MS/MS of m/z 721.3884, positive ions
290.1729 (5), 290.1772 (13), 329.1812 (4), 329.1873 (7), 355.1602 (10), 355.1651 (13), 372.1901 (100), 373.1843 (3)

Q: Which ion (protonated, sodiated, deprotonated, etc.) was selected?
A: [2M+Na]+
Q: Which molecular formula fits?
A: C18H27N3O4
Q: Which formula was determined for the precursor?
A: C36H54N6NaO8+
Q: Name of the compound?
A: {4-[4-(2-ethoxyphenoxy)piperidin-1-yl]butanoyl}urea
Q: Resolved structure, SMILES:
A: c1(OC2CCN(CCCC(=O)NC(N)=O)CC2)ccccc1OCC
Q: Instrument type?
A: Bruker timsTOF Pro 2
Q: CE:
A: 40 eV
Q: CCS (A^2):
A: 254.8
